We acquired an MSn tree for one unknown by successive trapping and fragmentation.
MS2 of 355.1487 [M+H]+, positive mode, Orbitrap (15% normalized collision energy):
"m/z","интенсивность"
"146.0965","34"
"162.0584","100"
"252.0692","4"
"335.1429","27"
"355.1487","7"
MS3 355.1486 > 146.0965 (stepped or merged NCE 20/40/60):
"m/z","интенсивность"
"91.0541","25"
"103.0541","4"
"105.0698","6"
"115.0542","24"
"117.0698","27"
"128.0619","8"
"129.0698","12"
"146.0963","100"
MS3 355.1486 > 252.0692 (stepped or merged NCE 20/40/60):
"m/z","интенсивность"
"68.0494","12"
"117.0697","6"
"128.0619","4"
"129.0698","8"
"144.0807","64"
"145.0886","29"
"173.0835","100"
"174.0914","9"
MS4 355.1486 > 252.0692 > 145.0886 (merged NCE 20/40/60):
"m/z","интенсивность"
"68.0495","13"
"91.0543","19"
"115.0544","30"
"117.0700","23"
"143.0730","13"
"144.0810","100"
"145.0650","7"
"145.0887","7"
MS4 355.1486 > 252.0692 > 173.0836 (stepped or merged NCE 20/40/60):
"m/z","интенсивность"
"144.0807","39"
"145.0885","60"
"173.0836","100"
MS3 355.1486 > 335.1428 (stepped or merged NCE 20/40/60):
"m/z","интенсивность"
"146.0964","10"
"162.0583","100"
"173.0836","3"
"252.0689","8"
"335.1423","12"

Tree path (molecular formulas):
C17H24FN2O3S+ -(C7H12FNO3S)-> C10H12N+
C17H24FN2O3S+ -(FH)-> C17H23N2O3S+
Question: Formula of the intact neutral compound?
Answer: C17H23FN2O3S
Question: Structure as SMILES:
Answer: FC1(c2ccccc2)CCN(C(=O)C2CCCCN2S(C)(=O)=O)C1
Question: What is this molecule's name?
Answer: 2-(3-fluoro-3-phenylpyrrolidine-1-carbonyl)-1-methanesulfonylpiperidine
